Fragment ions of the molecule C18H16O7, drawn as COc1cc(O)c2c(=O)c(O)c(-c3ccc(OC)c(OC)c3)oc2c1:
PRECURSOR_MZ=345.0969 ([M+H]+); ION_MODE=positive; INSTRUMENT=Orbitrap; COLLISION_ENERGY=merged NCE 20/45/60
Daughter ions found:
153.0543 5
167.0336 5 C8H7O4+
301.0708 14 C16H13O6+
312.0630 3 C17H12O6+
313.0707 3 C17H13O6+
329.0655 31 C17H13O7+
330.0733 5 C17H14O7+
345.0965 100 C18H17O7+
